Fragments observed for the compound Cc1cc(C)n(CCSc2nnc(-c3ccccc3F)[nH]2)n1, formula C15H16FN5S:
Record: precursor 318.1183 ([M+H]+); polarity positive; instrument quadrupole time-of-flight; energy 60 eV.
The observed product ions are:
mz = [102.0340, 121.0326, 122.0403, 130.0403, 164.0626, 166.0126, 196.0347, 222.0505];
intensity = [36, 14, 100, 6, 7, 6, 9, 6];
CCS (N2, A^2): 169.1
